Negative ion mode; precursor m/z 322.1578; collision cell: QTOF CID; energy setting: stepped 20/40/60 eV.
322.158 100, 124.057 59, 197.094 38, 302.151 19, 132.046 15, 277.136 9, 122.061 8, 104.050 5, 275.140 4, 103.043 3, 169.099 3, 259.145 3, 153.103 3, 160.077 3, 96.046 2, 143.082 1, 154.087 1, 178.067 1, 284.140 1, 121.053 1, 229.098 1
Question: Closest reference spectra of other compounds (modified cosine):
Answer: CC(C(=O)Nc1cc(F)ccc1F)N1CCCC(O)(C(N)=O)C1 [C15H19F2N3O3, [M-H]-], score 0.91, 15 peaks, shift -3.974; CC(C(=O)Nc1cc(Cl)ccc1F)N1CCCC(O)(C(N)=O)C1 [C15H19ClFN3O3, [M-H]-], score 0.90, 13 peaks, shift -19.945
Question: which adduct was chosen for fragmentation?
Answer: [M-H]-
Question: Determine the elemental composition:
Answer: C16H22FN3O3
Question: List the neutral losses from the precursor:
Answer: FH (hydrogen fluoride) to 302.151
Question: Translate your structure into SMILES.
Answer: Cc1ccc(NC(=O)C(C)N2CCCC(O)(C(N)=O)C2)c(F)c1
